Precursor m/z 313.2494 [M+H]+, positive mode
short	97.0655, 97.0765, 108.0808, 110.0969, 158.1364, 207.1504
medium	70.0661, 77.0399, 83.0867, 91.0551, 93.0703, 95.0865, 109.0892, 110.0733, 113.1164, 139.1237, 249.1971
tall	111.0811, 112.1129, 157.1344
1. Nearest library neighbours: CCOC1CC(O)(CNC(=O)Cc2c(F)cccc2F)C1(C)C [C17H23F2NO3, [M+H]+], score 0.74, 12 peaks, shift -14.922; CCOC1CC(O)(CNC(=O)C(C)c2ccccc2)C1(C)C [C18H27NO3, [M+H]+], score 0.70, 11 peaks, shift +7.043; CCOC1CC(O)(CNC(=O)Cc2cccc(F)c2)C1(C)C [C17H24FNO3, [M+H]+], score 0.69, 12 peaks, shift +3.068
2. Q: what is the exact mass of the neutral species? 312.2413
3. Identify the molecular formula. C17H32N2O3
4. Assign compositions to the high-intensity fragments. 157.1344 C8H17N2O+; 139.1237 C8H15N2+; 112.1129 C7H14N+; 111.0811 C7H11O+; 83.0867 C6H11+
5. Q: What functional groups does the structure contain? lactam; alcohol; secondary amine
6. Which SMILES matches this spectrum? O=C1C(NC2(CO)CC(OCC)C2(C)C)CCCN1C(C)C
7. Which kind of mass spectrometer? Bruker timsTOF Pro 2
8. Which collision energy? 40 eV
9. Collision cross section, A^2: 177.3
